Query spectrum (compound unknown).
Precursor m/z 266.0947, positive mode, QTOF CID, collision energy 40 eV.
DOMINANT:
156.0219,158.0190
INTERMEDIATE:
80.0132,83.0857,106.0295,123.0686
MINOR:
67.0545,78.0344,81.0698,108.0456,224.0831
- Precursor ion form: [M+H]+
- what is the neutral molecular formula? C14H16ClNO2
- Structure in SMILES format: COc1ccc(NC(=O)CC2C=CCC2)cc1Cl
- Record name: N-(3-chloro-4-methoxyphenyl)-2-(cyclopent-2-en-1-yl)acetamide
